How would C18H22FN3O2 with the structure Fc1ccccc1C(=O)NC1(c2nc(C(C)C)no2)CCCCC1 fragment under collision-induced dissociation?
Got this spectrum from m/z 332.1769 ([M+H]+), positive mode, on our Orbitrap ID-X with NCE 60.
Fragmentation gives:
79.0540:0.04, 81.0696:0.32, 109.0646:0.07, 123.0238:1.00, 140.0505:0.07, 193.1335:0.08
